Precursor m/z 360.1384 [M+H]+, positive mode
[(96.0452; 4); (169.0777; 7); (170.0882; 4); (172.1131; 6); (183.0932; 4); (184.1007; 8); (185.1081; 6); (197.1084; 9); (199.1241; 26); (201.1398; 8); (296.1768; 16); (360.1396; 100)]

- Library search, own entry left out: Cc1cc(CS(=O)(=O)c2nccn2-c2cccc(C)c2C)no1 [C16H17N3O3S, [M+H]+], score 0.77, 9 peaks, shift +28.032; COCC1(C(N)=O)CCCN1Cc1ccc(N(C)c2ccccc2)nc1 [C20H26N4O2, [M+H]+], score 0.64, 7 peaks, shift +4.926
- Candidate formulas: C18H19ClFN5 (-0.5 ppm), C18H21N3O3S (+2.1 ppm), C17H23ClFNO4 (+3.2 ppm), C18H24ClF2NS (+7.0 ppm); 79 CHNOPSFCl formulas within 10 ppm
- Formula: C18H21N3O3S
- What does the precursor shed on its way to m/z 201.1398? C5H5NO3S
- Identify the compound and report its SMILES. CCc1cccc(CC)c1-n1ccnc1S(=O)(=O)Cc1cc(C)on1
- What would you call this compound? 3-({[1-(2,6-diethylphenyl)-1H-imidazol-2-yl]sulfonyl}methyl)-5-methyl-1,2-oxazole
- MS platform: Bruker timsTOF Pro 2
- CE: stepped 20/40/60 eV
- CCS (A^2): 179.3
